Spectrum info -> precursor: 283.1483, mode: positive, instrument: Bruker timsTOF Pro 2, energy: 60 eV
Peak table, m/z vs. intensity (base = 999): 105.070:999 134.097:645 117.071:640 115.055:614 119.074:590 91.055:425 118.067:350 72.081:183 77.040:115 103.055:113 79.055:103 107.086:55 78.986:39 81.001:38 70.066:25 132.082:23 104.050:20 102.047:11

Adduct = [M+H]+
Precursor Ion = C14H23N2O2S+
Diagnostic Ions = 91.055 = benzyl/tropylium; 77.040 = phenyl
Formula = C14H22N2O2S
Rdbe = 5
Groups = tertiary amine; sulfonamide; benzene ring
Smiles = CC(C)(CNS(C)(=O)=O)N1CCc2ccccc2C1
